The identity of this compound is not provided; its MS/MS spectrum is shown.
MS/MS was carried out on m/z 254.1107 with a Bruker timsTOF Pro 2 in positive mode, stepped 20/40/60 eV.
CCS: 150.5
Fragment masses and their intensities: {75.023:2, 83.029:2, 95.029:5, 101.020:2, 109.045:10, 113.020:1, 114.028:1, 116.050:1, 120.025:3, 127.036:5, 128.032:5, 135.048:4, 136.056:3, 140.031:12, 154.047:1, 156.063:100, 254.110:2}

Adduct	[M+H]+
Neutral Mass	253.1027
Precursor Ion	C12H14F2N3O+
Fragments	156.063 C8H8F2N+, 140.031 C7H4F2N+, 109.045 C7H6F+
Diagnostic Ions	109.045 = fluorobenzyl
Formula	C12H13F2N3O
Rdbe	7
Groups	amide, aniline nitrogen, nitrile, benzene ring, aryl fluoride
Smiles	CN(CC(=O)NCCC#N)c1c(F)cccc1F
